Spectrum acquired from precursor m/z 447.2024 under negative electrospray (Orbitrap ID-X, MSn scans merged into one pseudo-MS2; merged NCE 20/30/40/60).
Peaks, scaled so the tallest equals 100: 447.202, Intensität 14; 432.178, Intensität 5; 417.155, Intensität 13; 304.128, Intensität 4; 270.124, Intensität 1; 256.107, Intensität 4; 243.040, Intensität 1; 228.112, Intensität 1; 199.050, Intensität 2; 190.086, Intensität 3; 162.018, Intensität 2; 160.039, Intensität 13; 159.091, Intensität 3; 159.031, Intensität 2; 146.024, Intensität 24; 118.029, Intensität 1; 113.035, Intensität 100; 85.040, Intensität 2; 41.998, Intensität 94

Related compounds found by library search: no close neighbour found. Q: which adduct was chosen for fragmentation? [M-H]-. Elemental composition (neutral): C25H28N4O4. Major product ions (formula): 417.155 C23H21N4O4-, 113.035 C4H5N2O2-, 41.998 CNO-. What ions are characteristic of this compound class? 41.998 = cyanate. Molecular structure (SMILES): COc1ccc(OC)c2c1cc(C(=O)NC(C)C(=O)NCCc1c[nH]c3ccccc13)n2C.
